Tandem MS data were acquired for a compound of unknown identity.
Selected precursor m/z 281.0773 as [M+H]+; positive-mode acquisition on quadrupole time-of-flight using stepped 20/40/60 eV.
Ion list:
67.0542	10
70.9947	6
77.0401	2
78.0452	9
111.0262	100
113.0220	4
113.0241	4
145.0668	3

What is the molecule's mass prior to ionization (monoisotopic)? 280.0704
Parent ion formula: C13H17N2OS2+
Molecular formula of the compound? C13H16N2OS2
Number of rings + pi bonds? 7
Suggested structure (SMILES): Cc1ccsc1CNC(=O)NCc1sccc1C
